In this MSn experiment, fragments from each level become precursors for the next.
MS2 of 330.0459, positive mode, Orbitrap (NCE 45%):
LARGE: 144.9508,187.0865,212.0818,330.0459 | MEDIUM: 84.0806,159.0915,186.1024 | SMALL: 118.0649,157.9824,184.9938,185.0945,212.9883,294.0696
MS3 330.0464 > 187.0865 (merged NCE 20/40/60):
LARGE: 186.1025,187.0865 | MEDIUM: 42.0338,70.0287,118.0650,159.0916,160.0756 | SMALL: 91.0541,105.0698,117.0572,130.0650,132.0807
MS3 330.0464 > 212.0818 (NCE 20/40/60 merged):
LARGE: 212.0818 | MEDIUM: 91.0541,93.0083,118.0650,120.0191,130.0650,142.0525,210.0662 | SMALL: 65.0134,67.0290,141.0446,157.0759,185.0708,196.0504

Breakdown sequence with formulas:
C16H13ClN3OS+ -(C4H3ClS)-> C12H10N3O+
adduct	[M+H]+
formula	C16H12ClN3OS
smiles	Cc1ccc(-c2ncc(NC(=O)c3ccc(Cl)s3)cn2)cc1
name	5-chloro-N-[2-(4-methylphenyl)pyrimidin-5-yl]thiophene-2-carboxamide
